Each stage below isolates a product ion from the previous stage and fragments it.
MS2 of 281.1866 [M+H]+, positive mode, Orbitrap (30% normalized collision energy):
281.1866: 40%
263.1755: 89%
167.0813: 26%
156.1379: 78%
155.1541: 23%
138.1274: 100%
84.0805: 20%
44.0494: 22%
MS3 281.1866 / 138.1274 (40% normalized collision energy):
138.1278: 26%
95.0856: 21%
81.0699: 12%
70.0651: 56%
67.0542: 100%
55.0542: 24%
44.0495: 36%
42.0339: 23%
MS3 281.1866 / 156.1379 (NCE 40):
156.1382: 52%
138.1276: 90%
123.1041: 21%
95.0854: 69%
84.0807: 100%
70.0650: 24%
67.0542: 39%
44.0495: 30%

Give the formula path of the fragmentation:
C15H25N2O3+, minus C6H9NO3 gives C9H16N+
C15H25N2O3+, minus C6H7NO2 gives C9H18NO+
Question: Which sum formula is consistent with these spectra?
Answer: C15H24N2O3
Question: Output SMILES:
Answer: C(c1noc2c1COCC2)N1CCC(C(C)(C)O)CC1
